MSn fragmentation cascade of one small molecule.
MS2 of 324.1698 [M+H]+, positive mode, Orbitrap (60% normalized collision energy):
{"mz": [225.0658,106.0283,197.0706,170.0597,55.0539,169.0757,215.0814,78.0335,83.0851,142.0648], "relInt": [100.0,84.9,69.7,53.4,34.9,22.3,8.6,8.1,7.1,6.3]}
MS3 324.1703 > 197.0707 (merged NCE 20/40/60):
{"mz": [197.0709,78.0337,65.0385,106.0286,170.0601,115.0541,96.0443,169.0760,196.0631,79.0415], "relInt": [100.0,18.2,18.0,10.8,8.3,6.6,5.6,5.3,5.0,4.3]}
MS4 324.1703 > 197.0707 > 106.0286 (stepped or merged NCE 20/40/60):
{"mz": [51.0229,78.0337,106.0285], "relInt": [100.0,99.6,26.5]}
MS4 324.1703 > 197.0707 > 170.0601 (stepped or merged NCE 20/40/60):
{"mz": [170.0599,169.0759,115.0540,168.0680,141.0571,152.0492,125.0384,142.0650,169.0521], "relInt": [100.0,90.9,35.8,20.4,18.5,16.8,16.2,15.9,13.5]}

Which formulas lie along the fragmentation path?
C19H22N3O2+ -(C7H13NO)-> C12H9N2O+ -(C6H5N)-> C6H4NO+
C19H22N3O2+ -(C7H13NO)-> C12H9N2O+ -(CHN)-> C11H8NO+
Q: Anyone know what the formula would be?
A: C19H21N3O2
Q: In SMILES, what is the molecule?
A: O=C(Nc1cccc(C(=O)NC2CCCCC2)c1)c1cccnc1
